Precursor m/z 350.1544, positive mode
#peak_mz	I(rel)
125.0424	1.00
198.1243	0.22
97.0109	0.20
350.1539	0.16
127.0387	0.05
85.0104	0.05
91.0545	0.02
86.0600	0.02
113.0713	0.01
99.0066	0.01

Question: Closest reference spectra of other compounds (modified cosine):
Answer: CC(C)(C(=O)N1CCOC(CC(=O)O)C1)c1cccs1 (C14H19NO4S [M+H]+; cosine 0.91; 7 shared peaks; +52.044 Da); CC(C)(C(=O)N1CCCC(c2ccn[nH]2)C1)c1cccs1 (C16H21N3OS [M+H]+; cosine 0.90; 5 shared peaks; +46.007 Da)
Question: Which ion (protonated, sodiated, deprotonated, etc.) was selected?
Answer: [M+H]+
Question: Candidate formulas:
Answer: C25H19NO (+1.3 ppm), C17H23N3O3S (+3.2 ppm), C14H24F5NOS (-7.9 ppm); 58 CHNOPSFCl formulas within 10 ppm
Question: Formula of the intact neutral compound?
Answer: C17H23N3O3S
Question: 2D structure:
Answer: CC(C)c1nnc(C2CN(C(=O)C(C)(C)c3cccs3)CCO2)o1
Question: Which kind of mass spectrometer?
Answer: Bruker timsTOF Pro 2
Question: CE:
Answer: stepped 20/40/60 eV
Question: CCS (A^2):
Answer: 177.1
